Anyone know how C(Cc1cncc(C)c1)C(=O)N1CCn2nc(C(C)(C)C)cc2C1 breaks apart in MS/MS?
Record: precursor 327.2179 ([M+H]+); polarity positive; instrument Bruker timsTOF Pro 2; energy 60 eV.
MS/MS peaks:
120.081 100 C8H10N+
137.108 70 C8H13N2+
106.066 48 C7H8N+
122.084 45 C7H10N2+
148.076 42 C9H10NO+
77.039 21 C6H5+
92.050 16 C6H6N+
108.081 16 C7H10N+
79.054 13
95.061 11 C5H7N2+
81.044 8 C4H5N2+
91.055 7 C7H7+
178.133 6 C10H16N3+
311.186 6 C18H23N4O+
125.108 6 C7H13N2+
Collision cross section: 177.2
